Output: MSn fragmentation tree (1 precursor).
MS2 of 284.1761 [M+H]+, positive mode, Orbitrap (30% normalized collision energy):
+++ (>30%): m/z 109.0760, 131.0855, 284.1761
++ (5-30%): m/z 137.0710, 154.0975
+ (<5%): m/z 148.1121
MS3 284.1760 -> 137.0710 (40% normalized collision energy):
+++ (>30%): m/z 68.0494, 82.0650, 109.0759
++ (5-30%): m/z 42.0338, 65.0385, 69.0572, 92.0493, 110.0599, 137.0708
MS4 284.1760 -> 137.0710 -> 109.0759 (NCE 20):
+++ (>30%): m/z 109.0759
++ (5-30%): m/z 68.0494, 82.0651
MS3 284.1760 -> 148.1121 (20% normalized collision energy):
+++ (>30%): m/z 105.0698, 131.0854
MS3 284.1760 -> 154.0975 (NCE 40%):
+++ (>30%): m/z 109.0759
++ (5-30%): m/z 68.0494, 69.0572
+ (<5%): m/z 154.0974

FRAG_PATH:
C17H22N3O+ -(C10H13N)-> C7H9N2O+ -(CO)-> C6H9N2+
C17H22N3O+ -(C7H8N2O)-> C10H14N+
C17H22N3O+ -(C10H10)-> C7H12N3O+
Question: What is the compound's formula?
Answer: C17H21N3O
Question: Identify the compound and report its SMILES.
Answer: c1(C)[nH]nc(C)c1CC(=O)NC1CCc2cc(C)ccc21
